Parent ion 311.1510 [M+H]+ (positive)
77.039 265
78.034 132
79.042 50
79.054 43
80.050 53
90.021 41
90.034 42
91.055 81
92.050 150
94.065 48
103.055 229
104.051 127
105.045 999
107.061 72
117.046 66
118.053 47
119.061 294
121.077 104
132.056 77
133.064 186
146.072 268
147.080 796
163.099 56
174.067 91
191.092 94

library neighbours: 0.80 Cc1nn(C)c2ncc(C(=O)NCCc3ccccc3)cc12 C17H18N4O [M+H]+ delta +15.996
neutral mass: 310.1430
formula: C17H18N4O2
precursor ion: C17H19N4O2+
smiles: Cc1cc(C(=O)NC(CO)c2ccccc2)c2cnn(C)c2n1
instrument: Bruker timsTOF Pro 2
collision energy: 60 eV
ccs: 181.2
